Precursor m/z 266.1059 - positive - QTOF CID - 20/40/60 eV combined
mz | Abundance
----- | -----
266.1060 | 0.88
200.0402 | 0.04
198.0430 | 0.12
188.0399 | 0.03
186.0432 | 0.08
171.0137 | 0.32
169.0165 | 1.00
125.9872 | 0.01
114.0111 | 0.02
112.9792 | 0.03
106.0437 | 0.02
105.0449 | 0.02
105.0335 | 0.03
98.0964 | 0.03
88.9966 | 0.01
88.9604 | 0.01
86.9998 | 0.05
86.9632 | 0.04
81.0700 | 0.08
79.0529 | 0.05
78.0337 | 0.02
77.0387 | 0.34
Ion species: [M+H]+. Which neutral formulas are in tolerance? C13H16ClN3O (+1.6 ppm), C11H12FN5O2 (+4.2 ppm), C6H13ClFN9 (+7.5 ppm), C10H16FNO6 (+9.3 ppm); 18 CHNOPSFCl formulas within 10 ppm. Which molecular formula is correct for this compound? C13H16ClN3O. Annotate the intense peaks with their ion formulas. 198.0430 C8H9ClN3O+; 169.0165 C7H6ClN2O+; 77.0387 C6H5+. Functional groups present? amide; piperidine; pyrrolidine; pyrazole; aryl chloride. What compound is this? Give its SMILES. O=C(c1[nH]nc(C2CC2)c1Cl)N1CC2CCC1C2.
